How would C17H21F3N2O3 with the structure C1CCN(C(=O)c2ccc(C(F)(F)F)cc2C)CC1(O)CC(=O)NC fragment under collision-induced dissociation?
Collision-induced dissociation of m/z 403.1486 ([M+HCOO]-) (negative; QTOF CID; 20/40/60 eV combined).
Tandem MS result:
284.090   1.00 = C14H13F3NO2-
357.142   0.35 = C17H20F3N2O3-
159.043   0.15 = C8H6F3-
266.080   0.05 = C14H11F3NO-
CCS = 186.8
